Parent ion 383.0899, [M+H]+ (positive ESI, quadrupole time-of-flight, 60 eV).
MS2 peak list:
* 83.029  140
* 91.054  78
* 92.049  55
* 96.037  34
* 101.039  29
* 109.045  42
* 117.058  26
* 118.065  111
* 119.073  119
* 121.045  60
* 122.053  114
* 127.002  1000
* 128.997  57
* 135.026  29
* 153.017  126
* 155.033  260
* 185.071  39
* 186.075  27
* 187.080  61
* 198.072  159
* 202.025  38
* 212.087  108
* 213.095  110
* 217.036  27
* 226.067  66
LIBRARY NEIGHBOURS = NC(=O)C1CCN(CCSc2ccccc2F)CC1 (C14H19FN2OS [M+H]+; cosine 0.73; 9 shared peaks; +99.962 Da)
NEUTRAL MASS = 382.0821
FORMULA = C17H19FN2O3S2
FRAGMENTS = 155.033 C8H8FS+, 153.017 C8H6FS+, 127.002 C6H4FS+
SMILES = c1ccc(S(=O)(=O)N(C)C)cc1NC(=O)C(C)Sc1ccccc1F
NAME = N-[3-(dimethylsulfamoyl)phenyl]-2-[(2-fluorophenyl)sulfanyl]propanamide
